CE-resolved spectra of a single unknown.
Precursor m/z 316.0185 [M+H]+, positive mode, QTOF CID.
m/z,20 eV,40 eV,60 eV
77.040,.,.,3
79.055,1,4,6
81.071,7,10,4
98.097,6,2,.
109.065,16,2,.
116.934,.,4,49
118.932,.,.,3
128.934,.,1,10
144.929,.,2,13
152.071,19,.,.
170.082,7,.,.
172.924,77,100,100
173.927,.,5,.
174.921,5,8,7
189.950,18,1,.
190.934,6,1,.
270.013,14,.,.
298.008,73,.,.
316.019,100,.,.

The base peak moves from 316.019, C12H15BrNO4+, at the lowest energy to 172.924, C5H2BrO2+, at the highest.
- Chemical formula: C12H14BrNO4
- Candidate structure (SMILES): C(=O)(O)C1CCC(C)N(C(=O)c2occc2Br)C1
